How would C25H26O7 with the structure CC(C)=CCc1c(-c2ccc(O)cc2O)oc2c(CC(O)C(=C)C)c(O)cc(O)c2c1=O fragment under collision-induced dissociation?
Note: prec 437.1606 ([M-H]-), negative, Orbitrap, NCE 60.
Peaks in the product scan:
mz = np.array([108.021, 109.029, 121.029, 123.081, 136.016, 139.040, 147.081, 163.003, 164.011, 165.019, 176.011, 191.071, 201.091, 245.081, 297.039, 297.111])
relInt = np.array([20, 67, 27, 54, 98, 18, 24, 26, 48, 26, 56, 31, 16, 100, 56, 16])
assignment = ["C6H4O2-", "C6H5O2-", "", "", "", "", "", "", "", "", "", "", "C13H13O2-", "C14H13O4-", "C16H9O6-", "C18H17O4-"]
